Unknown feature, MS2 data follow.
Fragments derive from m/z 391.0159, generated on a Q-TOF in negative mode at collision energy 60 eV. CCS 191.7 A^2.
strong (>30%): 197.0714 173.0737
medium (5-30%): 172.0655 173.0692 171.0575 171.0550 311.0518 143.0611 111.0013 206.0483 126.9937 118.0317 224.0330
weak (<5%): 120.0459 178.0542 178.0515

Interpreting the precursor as [M-H]- gives M = 391.0159 + 1.0073, i.e. 392.0232 Da.
formula_candidates=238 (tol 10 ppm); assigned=C17H13ClN2O5S; error=-0.5 ppm; rdbe=12
How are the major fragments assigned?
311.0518 C16H11N2O3S-, loss of CHClO2
173.0737 C10H9N2O-, loss of C7H3ClO4S
172.0655 C10H8N2O-, loss of C7H4ClO4S
143.0611 C9H7N2-, loss of C8H5ClO5S
126.9937 C6H4ClO-, loss of C11H8N2O4S
120.0459 C7H6NO-, loss of C10H6ClNO4S
111.0013 C6H4Cl-, loss of C11H8N2O5S
Bond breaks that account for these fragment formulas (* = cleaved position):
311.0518 *c1ccc(S(=O)(=O)Nc2ccc3oc(C4CC4)nc3c2)cc1*
173.0737 *Nc1ccc2oc(C3CC3)nc2c1
172.0655 *Nc1ccc2oc(C3CC3)nc2c1
120.0459 *c1ccc2oc(*)nc2c1
The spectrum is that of 2-chloro-4-[(2-cyclopropyl-1,3-benzoxazol-5-yl)sulfamoyl]benzoic acid, C17H13ClN2O5S, SMILES c1(Cl)cc(S(=O)(=O)Nc2ccc3oc(C4CC4)nc3c2)ccc1C(=O)O.
